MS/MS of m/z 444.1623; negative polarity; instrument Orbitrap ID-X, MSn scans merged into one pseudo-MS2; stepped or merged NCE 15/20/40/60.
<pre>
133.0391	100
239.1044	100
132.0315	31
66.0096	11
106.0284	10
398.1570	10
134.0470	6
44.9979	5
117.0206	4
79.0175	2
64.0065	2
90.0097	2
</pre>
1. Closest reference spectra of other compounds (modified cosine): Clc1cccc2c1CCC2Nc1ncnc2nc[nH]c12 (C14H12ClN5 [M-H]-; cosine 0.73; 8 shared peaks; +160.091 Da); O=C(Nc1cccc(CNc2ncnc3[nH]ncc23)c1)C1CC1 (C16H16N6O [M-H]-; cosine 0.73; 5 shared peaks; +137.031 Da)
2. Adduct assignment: [M+HCOO]-
3. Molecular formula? C18H21N7O4
4. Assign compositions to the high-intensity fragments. 398.1570 C18H20N7O4-, 133.0391 C5H3N5-, 132.0315 C5H2N5-
5. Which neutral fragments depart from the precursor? CH2O2 (formic acid from the adduct) to 398.1570
6. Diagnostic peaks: 134.0470 = deprotonated adenine
7. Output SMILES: CNC(=O)C1OC(n2cnc3c(NCc4ccc(N)cc4)ncnc32)C(O)C1O
8. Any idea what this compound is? Ab-meca
